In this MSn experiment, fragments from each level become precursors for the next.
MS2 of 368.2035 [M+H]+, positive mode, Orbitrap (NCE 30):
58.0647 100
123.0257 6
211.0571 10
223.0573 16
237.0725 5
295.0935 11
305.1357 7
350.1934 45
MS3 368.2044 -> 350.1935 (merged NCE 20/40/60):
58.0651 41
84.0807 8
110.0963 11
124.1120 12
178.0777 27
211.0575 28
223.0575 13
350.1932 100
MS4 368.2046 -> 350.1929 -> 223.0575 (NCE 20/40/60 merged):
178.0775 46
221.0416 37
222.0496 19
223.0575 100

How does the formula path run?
C23H30NOS+ -(H2O)-> C23H28NS+ -(C8H17N)-> C15H11S+
- Based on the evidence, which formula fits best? C23H29NOS
- Predicted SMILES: CN(C)CC1CCCCC1C1(O)c2ccccc2CSc2ccccc21
